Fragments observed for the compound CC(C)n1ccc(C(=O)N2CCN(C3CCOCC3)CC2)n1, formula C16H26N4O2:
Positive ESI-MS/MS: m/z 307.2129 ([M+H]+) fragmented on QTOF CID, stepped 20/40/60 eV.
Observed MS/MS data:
[95.024, 100% <C4H3N2O+> | 307.214, 90% <C16H27N4O2+> | 137.072, 55% <C7H9N2O+> | 180.114, 22% <C9H14N3O+> | 264.171, 12% <C14H22N3O2+> | 223.156, 11% <C11H19N4O+> | 138.070, 9% | 206.130, 7% <C11H16N3O+> | 235.156, 5% <C12H19N4O+> | 164.082, 4% <C8H10N3O+> | 94.040, 4% <C4H4N3+> | 136.087, 2% <C7H10N3+>]
Collision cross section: 180.4
